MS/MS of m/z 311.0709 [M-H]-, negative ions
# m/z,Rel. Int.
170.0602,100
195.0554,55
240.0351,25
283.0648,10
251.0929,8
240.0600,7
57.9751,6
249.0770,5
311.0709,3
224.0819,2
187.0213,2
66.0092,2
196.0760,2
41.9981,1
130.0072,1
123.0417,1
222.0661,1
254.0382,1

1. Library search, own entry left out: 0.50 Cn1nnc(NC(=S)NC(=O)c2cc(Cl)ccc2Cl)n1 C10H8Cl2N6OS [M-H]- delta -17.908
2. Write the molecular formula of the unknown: C14H12N6OS
3. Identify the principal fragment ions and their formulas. 170.0602 C11H8NO-; 57.9751 CNS-
4. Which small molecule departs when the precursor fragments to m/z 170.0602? C3H3N5S
5. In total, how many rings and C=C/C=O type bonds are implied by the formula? 12
6. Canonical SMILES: Cn1nnc(NC(=S)NC(=O)c2ccc3ccccc3c2)n1
7. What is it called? N-[(2-methyltetrazol-5-yl)carbamothioyl]naphthalene-2-carboxamide
8. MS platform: Orbitrap ID-X
9. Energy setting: NCE 15%
